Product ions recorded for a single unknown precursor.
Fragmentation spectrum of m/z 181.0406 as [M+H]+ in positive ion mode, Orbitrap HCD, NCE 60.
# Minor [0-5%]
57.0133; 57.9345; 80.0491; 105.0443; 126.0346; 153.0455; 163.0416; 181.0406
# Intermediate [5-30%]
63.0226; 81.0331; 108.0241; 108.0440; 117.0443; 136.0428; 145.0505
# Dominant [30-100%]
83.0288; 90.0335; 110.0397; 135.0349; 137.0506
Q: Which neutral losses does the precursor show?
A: CO (carbon monoxide) to 153.0455, CO2 (carbon dioxide) to 137.0506, CH2O2 (formic acid (or H2O + CO)) to 135.0349
Q: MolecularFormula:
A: C8H5FN2O2
Q: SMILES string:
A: O=C(O)c1cc2nc[nH]c2cc1F
